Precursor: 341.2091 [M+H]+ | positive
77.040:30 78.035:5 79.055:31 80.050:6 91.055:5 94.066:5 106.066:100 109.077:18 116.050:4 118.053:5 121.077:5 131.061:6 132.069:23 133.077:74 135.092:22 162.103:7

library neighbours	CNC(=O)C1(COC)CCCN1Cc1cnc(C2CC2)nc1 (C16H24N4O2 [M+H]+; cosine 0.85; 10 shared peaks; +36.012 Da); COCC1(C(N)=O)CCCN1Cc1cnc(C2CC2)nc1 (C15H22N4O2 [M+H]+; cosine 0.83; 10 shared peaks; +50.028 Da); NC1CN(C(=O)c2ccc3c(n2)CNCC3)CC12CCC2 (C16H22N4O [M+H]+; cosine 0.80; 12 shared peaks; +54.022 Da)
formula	C18H24N6O
smiles	c1(C2CC2)ncc(CN2CC(C(N)=O)C(c3cnn(C)c3C)C2)cn1
instrument	Bruker timsTOF Pro 2
collision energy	60 eV
ccs	189.9
